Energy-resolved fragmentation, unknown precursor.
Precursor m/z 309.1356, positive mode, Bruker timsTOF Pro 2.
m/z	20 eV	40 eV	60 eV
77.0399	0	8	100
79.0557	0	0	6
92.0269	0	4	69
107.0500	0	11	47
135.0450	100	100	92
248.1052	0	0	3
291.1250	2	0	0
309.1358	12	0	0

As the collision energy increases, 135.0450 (C8H7O2+) gives way to 77.0399 (C6H5+) as the dominant ion.
Adduct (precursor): [M+H]+
Which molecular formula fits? C17H16N4O2
Top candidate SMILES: c1cc(C(=O)Nc2ccccc2-c2nncn2C)ccc1OC
Identity: 4-methoxy-N-[2-(4-methyl-4H-1,2,4-triazol-3-yl)phenyl]benzamide
